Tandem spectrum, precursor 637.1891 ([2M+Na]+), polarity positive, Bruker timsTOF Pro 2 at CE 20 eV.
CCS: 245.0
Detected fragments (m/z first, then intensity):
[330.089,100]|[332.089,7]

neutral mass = 307.0991
formula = C14H17N3O3S
